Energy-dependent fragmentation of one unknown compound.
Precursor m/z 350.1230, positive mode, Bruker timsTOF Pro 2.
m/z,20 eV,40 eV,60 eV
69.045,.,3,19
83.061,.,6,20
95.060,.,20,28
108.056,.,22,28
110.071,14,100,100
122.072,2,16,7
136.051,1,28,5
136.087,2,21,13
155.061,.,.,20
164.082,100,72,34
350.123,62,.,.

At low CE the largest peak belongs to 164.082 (C8H10N3O+); by high CE, 110.071 (C5H8N3+) is largest.
Adduct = [M+H]+
Fragments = 164.082 C8H10N3O+, 155.061 C10H7N2+, 136.087 C7H10N3+, 136.051 C6H6N3O+, 110.071 C5H8N3+, 108.056 C5H6N3+, 95.060 C5H7N2+, 83.061 C4H7N2+
Formula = C16H14F3N5O
Smiles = Cn1cc(N2CCC(Nc3ccc(C(F)(F)F)cc3C#N)C2=O)cn1
